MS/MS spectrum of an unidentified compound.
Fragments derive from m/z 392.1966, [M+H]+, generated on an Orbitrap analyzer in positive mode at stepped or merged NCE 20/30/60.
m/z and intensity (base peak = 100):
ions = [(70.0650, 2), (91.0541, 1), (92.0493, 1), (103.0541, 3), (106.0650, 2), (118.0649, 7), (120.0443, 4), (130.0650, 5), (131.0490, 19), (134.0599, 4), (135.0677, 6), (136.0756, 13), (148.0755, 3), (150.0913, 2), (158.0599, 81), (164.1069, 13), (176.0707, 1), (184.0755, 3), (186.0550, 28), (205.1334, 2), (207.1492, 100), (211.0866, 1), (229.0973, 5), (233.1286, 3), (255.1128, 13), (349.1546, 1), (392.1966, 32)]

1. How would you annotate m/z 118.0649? C8H8N+
2. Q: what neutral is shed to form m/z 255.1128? C8H11NO
3. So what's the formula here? C23H25N3O3
4. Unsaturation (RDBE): 13
5. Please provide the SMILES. CCOc1ccccc1N1CCN(C(=O)Cc2cc3ccccc3c(=O)[nH]2)CC1
